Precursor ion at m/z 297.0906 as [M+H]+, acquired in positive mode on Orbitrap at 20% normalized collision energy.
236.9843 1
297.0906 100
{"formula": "C16H13ClN4", "rdbe": "12"}
